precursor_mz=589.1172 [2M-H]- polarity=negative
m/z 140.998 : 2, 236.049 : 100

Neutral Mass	295.0611
Formula	C14H14ClNO4
Fragments	236.049 C12H11ClNO2-
Smiles	O=C(O)COc1ccc(NC(=O)C2CC=CC2)cc1Cl
Name	2-[2-chloro-4-(cyclopent-3-ene-1-amido)phenoxy]acetic acid
Instrument	Bruker timsTOF Pro 2
Collision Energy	60 eV
Ccs	230.2
